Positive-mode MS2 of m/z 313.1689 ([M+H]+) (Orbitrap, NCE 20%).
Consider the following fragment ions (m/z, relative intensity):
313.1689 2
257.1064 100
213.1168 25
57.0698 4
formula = C14H24N4O2S
diagnostic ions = 57.0698 = butyl cation
groups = carbamate; piperazine
smiles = CC(C)c1nnc(N2CCN(C(=O)OC(C)(C)C)CC2)s1
